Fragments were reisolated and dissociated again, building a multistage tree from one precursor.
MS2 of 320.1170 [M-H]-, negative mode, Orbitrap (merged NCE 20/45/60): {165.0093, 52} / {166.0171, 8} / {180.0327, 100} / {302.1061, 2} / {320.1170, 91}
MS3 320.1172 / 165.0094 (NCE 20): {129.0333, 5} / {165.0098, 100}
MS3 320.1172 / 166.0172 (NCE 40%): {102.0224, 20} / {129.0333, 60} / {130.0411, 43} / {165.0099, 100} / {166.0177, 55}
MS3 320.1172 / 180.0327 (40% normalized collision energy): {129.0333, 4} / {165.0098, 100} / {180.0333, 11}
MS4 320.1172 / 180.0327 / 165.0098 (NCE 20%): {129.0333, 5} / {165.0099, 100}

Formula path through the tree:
C16H19ClN3O2-, minus C9H14O2 gives C7H5ClN3-
C16H19ClN3O2-, minus C8H12O2 gives C8H7ClN3-, minus CH3 gives C7H4ClN3-
Anyone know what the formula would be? C16H20ClN3O2. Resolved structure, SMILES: Cn1c(NC(=O)CCC2CCOCC2)nc2c(Cl)cccc21.
